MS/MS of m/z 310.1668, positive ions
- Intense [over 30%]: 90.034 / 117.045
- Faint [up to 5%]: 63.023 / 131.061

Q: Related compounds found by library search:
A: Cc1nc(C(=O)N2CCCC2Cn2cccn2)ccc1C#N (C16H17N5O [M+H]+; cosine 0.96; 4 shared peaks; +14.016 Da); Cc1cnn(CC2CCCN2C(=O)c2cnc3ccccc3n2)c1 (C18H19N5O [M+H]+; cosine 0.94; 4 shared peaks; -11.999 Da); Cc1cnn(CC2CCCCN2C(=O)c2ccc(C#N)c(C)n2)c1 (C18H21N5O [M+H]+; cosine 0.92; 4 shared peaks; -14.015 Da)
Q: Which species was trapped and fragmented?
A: [M+H]+
Q: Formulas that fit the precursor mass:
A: C17H19N5O (+1.8 ppm), C14H20FN5O2 (-1.9 ppm), C14H23N5OS (-9.1 ppm); 21 CHNOPSFCl formulas within 10 ppm
Q: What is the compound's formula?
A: C17H19N5O
Q: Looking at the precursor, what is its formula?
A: C17H20N5O+
Q: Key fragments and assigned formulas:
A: 131.061 C8H7N2+, 117.045 C7H5N2+, 90.034 C6H4N+, 63.023 C5H3+
Q: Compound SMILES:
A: c1(C)nc(C(=O)N2CCCC2Cn2cc(C)cn2)ccc1C#N
Q: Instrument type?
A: Bruker timsTOF Pro 2
Q: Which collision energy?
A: 60 eV
Q: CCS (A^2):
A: 178.6
